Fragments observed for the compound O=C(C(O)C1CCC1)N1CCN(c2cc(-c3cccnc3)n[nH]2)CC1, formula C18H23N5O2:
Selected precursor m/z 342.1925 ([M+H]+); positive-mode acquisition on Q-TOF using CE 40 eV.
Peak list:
[117.0577, 5][C8H7N+] [118.0657, 8][C8H8N+] [173.0830, 6][C9H9N4+] [187.0984, 45][C10H11N4+] [228.1246, 6][C12H14N5+] [230.1407, 100][C12H16N5+] [256.1203, 4][C13H14N5O+] [258.1354, 28][C13H16N5O+]
